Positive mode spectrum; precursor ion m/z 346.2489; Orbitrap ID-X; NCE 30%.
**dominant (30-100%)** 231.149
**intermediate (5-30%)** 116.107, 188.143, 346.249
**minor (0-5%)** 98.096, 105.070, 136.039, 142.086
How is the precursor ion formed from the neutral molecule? [M+H]+. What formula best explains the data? C20H31N3O2. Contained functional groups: alcohol, tertiary amine, urea, benzene ring, piperidine. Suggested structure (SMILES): CC1(O)CCCN(C(=O)NC2CCN(CCc3ccccc3)CC2)C1.
